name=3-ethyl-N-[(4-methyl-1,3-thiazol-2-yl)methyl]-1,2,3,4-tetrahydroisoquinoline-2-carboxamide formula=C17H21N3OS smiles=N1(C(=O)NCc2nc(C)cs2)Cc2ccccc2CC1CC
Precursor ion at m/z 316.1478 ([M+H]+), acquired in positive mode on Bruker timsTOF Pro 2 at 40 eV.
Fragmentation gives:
91.055 10
105.070 18
112.022 100
117.070 28
130.078 10
145.102 76
155.027 12
162.128 18
